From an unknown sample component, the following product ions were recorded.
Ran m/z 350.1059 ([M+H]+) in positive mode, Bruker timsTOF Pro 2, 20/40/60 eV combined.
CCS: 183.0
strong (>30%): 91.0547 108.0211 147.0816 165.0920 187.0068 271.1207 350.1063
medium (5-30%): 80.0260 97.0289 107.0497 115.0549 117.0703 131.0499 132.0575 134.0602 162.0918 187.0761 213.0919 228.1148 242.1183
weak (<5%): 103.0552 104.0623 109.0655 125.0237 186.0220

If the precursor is [M+H]+, then M = 350.1059 - 1.0073 = 349.0986 Da.
Accurate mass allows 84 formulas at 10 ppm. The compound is C17H19NO5S (+0.7 ppm, 9 rings plus double bonds).
Key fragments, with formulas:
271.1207 C16H17NO3+, loss of CH3O2S
187.0068 C7H7O4S+, loss of C10H13NO
147.0816 C10H11O+, loss of C7H9NO4S
108.0211 C6H4O2+, loss of C11H16NO3S
91.0547 C7H7+, loss of C10H13NO5S
Substructures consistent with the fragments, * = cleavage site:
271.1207 *Cc1ccc(C(=O)NC2(c3ccc(OC)cc3)CC2)o1
187.0068 *C(=O)c1ccc(CS(C)(=O)=O)o1
147.0816 *C1(c2ccc(OC)cc2)CC1
108.0211 *Cc1ccc(C(*)=O)o1
Structure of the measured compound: 5-(methanesulfonylmethyl)-N-[1-(4-methoxyphenyl)cyclopropyl]furan-2-carboxamide, C17H19NO5S, COc1ccc(C2(NC(=O)c3ccc(CS(C)(=O)=O)o3)CC2)cc1.
Positional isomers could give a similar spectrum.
